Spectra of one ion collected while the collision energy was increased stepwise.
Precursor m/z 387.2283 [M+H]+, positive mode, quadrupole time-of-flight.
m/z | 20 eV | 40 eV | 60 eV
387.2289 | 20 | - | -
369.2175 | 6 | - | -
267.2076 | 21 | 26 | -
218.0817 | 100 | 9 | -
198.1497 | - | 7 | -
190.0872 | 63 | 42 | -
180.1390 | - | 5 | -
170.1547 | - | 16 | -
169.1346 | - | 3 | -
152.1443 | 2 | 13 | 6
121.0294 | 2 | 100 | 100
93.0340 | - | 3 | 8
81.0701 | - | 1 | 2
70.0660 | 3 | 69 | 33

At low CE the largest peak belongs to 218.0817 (C12H12NO3+); by high CE, 121.0294 (C7H5O2+) is largest.
1. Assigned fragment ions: 267.2076 C15H27N2O2+; 218.0817 C12H12NO3+; 190.0872 C11H12NO2+; 170.1547 C10H20NO+; 152.1443 C10H18N+; 121.0294 C7H5O2+; 70.0660 C4H8N+
2. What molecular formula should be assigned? C22H30N2O4
3. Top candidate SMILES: CC1(C)CN(C(=O)C2CCCN2C(=O)c2ccccc2O)CC2(CCCC2)O1
